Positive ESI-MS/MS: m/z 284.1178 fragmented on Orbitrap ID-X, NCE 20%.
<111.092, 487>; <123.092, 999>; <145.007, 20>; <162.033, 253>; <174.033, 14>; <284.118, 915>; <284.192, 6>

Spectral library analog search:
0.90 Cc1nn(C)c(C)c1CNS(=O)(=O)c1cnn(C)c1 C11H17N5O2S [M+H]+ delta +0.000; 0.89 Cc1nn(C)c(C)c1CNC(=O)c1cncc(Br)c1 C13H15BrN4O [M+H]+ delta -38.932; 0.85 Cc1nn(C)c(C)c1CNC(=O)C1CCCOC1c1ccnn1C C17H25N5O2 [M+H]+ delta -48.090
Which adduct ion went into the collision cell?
[M+H]+
Formulas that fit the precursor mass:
C11H17N5O2S (+0.8 ppm), C11H14F5N3 (-0.9 ppm), C19H13N3 (-1.5 ppm); 10 CHNOPSFCl formulas within 5 ppm
Which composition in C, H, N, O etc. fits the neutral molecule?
C11H17N5O2S
Assigned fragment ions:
162.033 C4H8N3O2S+, 123.092 C7H11N2+, 111.092 C6H11N2+
Rings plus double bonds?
6
Functional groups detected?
sulfonamide; pyrazole
Annotation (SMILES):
Cc1nn(C)c(C)c1CNS(=O)(=O)c1ccnn1C
